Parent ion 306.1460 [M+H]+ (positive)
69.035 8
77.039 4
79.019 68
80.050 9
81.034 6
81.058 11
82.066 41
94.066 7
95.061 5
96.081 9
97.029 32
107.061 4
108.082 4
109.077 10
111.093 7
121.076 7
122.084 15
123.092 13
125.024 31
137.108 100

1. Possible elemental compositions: C15H19N3O4 (+3.8 ppm), C12H23ClF3NO2 (+5.8 ppm), C11H23F3NO3P (+6.4 ppm); 28 CHNOPSFCl formulas within 10 ppm
2. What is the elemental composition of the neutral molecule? C15H19N3O4
3. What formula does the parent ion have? C15H20N3O4+
4. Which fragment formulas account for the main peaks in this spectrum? 137.108 C8H13N2+; 125.024 C6H5O3+; 97.029 C5H5O2+; 82.066 C5H8N+; 79.019 C5H3O+
5. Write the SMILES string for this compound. OC(=O)c1ccc(CNC(=O)C(C)c2c(C)nn(C)c2C)o1
6. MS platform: Bruker timsTOF Pro 2
7. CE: 60 eV
8. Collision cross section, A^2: 163.5
